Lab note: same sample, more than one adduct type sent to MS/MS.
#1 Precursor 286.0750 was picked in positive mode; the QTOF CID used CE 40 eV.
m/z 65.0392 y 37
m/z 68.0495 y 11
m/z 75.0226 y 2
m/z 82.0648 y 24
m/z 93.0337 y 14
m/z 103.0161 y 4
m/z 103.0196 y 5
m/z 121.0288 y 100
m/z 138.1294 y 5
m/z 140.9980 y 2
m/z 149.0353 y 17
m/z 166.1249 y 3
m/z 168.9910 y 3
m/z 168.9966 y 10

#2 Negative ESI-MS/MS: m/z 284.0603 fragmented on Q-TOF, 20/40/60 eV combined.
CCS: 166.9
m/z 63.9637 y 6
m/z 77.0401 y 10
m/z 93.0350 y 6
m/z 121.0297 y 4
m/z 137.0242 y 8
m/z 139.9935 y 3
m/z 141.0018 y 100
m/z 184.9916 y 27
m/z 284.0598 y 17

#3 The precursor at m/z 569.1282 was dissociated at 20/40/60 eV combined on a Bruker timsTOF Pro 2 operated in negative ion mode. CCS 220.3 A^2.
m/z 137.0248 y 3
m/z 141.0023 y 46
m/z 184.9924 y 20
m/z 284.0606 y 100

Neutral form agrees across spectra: 285.0677 from 286.0750 as [M+H]+; 285.0676 from 284.0603 as [M-H]-; 285.0677 from 569.1282 as [2M-H]-.
Write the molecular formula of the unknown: C12H15NO5S
Peak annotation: from the [M+H]+ precursor, 121.0288 C7H5O2+; 93.0337 C6H5O+; 82.0648 C5H8N+; 68.0495 C4H6N+; 65.0392 C5H5+
Annotation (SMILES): CCC1(O)CN(S(=O)(=O)c2ccc(C(=O)O)cc2)C1
